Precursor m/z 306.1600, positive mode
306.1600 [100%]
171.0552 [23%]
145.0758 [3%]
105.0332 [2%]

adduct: [M+H]+
formula: C19H19N3O
name: N-(2-ethyl-6-methylphenyl)-4-pyrazol-1-ylbenzamide
smiles: CCc1cccc(C)c1NC(=O)c1ccc(-n2cccn2)cc1
instrument: Orbitrap ID-X
collision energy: NCE 20%
